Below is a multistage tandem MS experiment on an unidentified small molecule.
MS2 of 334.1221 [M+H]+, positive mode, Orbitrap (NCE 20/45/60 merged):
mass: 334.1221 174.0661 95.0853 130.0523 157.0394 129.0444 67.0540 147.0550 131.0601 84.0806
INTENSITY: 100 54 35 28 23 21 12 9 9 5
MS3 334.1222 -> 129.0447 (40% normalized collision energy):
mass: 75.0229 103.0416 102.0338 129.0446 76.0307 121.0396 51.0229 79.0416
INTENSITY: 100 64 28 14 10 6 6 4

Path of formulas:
C16H20N3O3S+ -(C8H15NO3S)-> C8H5N2+
FORMULA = C16H19N3O3S
SMILES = CC1(C)CC(NC(=O)c2ccnc3ccncc23)CCS1(=O)=O
